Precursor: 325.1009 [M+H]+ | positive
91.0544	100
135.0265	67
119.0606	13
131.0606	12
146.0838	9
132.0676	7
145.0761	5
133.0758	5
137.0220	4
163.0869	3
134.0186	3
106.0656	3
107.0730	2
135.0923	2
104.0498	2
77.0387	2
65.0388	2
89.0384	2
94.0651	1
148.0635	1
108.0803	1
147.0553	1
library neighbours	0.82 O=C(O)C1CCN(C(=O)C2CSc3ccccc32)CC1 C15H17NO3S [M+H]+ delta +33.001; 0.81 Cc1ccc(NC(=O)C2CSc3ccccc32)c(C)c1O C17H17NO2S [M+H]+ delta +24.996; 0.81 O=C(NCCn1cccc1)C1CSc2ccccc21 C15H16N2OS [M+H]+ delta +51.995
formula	C18H16N2O2S
groups	amide; lactam; thioether; benzene ring
smiles	CN1C(=O)CN(C(=O)C2CSc3ccccc32)c2ccccc21
instrument	Bruker timsTOF Pro 2
collision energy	60 eV
ccs	170.1
